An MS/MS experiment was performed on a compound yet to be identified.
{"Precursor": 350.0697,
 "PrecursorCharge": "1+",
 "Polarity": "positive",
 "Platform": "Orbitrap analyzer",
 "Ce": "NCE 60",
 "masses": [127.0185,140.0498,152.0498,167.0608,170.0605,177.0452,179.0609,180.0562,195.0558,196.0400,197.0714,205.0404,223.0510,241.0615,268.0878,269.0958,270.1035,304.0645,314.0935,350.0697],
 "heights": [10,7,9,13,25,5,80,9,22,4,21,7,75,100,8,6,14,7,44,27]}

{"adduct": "[M+H]+", "neutral_losses": "ClH (hydrogen chloride) to 314.0935", "formula": "C19H12ClN3O2", "smiles": "O=C(O)c1ccc2c(c1)nc(Nc1cccc(Cl)c1)c1ccncc12", "name": "Silmitasertib"}
